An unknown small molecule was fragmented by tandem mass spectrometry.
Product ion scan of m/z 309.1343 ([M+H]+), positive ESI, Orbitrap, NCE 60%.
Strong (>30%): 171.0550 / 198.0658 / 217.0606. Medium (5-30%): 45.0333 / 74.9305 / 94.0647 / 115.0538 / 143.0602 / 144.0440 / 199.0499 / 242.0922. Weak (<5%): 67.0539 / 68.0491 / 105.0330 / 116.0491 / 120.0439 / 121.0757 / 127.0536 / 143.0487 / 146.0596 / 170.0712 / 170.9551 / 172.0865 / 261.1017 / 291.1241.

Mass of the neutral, [M+H]+ basis: 309.1343 - 1.0073 = 308.1270 Da
Got 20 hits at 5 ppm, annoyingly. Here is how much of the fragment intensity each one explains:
C17H16N4O2 -1.0 ppm, 77%
C8H18FN8O2P -1.3 ppm, 75%
C10H13FN10O +4.0 ppm, 67%
C14H17FN4O3 -4.7 ppm, 61%
Most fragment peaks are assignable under C17H16N4O2, so it is kept (-1.0 ppm, RDBE 12).
Given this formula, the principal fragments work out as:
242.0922 C13H12N3O2+, loss of C4H5N
199.0499 C11H7N2O2+, loss of C6H10N2
198.0658 C11H8N3O+, loss of C6H9NO
171.0550 C10H7N2O+, loss of C7H10N2O
94.0647 C6H8N+, loss of C11H9N3O2
Fragment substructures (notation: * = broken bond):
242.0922 *CCNC(=O)c1[nH]nc2c1COc1ccccc1-2
199.0499 *C(=O)c1[nH]nc2c1COc1ccccc1-2
171.0550 *c1[nH]nc2c1COc1ccccc1-2
94.0647 *CCn1cccc1
Confirmed: O=C(NCCn1cccc1)c1[nH]nc2c1COc1ccccc1-2 (C17H16N4O2).
